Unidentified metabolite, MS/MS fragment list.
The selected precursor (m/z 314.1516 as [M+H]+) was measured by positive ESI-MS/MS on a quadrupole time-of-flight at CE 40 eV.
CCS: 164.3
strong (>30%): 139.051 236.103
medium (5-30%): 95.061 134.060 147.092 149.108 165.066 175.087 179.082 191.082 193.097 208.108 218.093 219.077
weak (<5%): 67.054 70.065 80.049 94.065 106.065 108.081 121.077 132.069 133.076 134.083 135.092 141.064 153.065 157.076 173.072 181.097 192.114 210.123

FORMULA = C14H20FN3O4
SMILES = C1CC(c2cc(C(=O)O)n(C)n2)CN(C(=O)OCCCF)C1
